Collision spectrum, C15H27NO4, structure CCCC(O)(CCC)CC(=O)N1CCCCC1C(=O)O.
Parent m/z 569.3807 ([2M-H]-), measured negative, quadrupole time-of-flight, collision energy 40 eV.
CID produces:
126.0925 0.038
128.0744 0.407 C6H10NO2-
129.0735 0.032
170.0818 0.395
284.1885 1.000
Collision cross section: 238.6
